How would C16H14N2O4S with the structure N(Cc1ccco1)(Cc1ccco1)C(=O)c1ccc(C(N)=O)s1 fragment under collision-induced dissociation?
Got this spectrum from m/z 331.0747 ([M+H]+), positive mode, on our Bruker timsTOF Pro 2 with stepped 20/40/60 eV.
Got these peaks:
# strong, >30%
81.034
# medium, 5-30%
153.996	110.990	183.022
# weak, <5%
161.059
